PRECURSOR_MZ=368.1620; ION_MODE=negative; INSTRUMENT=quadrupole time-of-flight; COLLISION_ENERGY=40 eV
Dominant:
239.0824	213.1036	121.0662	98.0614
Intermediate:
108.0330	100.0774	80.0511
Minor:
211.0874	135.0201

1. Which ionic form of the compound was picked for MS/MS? [M-H]-
2. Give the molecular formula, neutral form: C20H23N3O4
3. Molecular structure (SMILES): Cc1cccc(Oc2ncccc2NC(=O)C(=O)N2CCCC(O)C2)c1C
